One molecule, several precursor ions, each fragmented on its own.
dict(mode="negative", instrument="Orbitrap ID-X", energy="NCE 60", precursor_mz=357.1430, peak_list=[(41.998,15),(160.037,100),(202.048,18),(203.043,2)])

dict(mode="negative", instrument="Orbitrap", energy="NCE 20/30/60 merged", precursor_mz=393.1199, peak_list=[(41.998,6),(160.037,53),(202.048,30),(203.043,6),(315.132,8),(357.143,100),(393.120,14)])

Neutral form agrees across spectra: 358.1503 from 357.1430 as [M-H]-; 358.1505 from 393.1199 as [M+Cl]-.
Elemental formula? C17H21F3N2O3. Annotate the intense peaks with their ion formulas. from the [M+Cl]- precursor, 357.143 C17H20F3N2O3-; 315.132 C15H18F3N2O2-; 160.037 C7H5F3N-; 41.998 CNO-. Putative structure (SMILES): C(F)(F)(F)c1cc(NC(C)=O)cc(C(=O)NC2CCC(CO)CC2)c1.
